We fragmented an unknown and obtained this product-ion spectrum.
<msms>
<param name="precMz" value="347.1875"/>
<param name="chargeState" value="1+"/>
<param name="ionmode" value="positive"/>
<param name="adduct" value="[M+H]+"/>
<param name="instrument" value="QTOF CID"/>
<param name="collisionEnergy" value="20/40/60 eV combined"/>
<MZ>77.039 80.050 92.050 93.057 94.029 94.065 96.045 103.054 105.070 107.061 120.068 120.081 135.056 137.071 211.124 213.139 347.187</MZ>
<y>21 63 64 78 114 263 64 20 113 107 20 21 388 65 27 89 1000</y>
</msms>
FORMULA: C21H22N4O
SMILES: Cc1ncc(C(=O)N(CCc2ccccc2)Cc2cccnc2)c(C)n1
NAME: 2,4-dimethyl-N-(2-phenylethyl)-N-[(pyridin-3-yl)methyl]pyrimidine-5-carboxamide
